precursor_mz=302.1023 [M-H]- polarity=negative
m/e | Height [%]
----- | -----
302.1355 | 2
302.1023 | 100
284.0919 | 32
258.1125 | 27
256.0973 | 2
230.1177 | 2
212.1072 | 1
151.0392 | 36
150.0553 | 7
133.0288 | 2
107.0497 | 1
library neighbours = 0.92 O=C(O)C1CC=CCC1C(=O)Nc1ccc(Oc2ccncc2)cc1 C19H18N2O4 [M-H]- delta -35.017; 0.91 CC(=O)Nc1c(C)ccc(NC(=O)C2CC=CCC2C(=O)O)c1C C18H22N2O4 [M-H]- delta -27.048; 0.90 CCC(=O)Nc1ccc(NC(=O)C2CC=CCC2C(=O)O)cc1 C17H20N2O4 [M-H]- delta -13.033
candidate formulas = C9H20ClF2N5S (-0.1 ppm), C9H14FN7O4 (+1.5 ppm), C16H17NO5 (-3.6 ppm), C9H22NO8P (+4.2 ppm); 17 CHNOPSFCl formulas within 5 ppm
formula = C16H17NO5
fragments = 284.0919 C16H14NO4-; 258.1125 C15H16NO3-; 151.0392 C8H7O3-
smiles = Cc1cc2c(cc1NC(=O)C1CC=CCC1C(=O)O)OCO2
instrument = Orbitrap ID-X
collision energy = 20% (normalized)
